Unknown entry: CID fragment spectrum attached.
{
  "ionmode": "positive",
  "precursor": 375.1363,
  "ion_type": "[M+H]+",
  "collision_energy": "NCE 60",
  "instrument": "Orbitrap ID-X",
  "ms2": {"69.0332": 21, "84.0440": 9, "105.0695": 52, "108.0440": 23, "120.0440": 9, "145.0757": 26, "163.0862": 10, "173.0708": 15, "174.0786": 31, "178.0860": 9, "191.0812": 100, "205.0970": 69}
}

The [M+H]+ assignment implies a neutral mass of 375.1363 - 1.0073 = 374.1290 Da.
Mass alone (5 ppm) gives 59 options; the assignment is C19H22N2O4S, error -2.7 ppm, RDBE 10.
Fragment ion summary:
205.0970 C11H13N2O2+, loss of C8H10O2S
191.0812 C10H11N2O2+, loss of C9H12O2S
178.0860 C10H12NO2+, loss of C9H11NO2S
174.0786 C10H10N2O+, loss of C9H13O3S
173.0708 C10H9N2O+, loss of C9H14O3S
163.0862 C9H11N2O+, loss of C10H12O3S
145.0757 C9H9N2+, loss of C10H14O4S
105.0695 C8H9+, loss of C11H14N2O4S
69.0332 C4H5O+, loss of C15H18N2O3S
With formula C19H22N2O4S, the structure that explains the spectrum is COc1ccc(NS(=O)(=O)CCc2ccccc2)cc1N1CCCC1=O.
